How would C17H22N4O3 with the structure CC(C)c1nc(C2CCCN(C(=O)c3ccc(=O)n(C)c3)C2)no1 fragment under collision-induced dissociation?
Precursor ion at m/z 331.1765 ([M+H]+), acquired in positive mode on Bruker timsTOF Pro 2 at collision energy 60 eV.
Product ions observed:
79.0189 3 C5H3O+
80.0505 9 C5H6N+
95.0135 45
108.0453 38 C6H6NO+
110.0602 3 C6H8NO+
136.0398 100 C7H6NO2+
138.0559 8 C7H8NO2+
165.0664 3 C8H9N2O2+
